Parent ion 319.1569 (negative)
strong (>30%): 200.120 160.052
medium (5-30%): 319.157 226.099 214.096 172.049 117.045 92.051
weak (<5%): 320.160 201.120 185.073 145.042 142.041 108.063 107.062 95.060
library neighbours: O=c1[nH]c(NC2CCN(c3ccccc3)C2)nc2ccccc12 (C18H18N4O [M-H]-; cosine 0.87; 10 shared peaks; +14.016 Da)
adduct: [M-H]-
candidate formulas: C16H29FOS2 (-0.7 ppm), C19H20N4O (+1.5 ppm), C15H25FO6 (+2.1 ppm), C18H24O5 (+5.6 ppm); 32 CHNOPSFCl formulas within 10 ppm
formula: C19H20N4O
fragments: 226.099 C13H12N3O-; 200.120 C12H14N3-; 160.052 C8H6N3O-; 117.045 C7H5N2-; 92.051 C6H6N-
groups: aniline nitrogen; benzene ring; pyrrolidine; pyrimidine
smiles: O=c1[nH]c(NCC2CCN(c3ccccc3)C2)nc2ccccc12
instrument: Bruker timsTOF Pro 2
collision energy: 40 eV
ccs: 186.8
